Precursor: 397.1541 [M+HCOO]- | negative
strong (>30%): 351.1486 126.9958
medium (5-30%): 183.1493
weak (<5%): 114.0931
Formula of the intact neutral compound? C18H25ClN2O3. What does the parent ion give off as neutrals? CH2O2 (formic acid from the adduct) to 351.1486. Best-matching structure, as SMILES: CC(C)CNC(=O)C1CCCN(C(=O)COc2ccc(Cl)cc2)C1. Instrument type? Bruker timsTOF Pro 2. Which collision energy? stepped 20/40/60 eV. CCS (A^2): 196.4.
